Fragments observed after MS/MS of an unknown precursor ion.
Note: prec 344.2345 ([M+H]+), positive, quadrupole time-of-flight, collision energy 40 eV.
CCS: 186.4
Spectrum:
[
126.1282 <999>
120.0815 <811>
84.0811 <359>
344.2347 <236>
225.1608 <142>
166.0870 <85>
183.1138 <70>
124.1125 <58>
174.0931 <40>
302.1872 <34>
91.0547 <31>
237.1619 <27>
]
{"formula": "C20H29N3O2", "smiles": "C1CC(NC(=O)C2CC(=O)N(c3ccc(C)cc3)C2)CCN1C(C)C"}
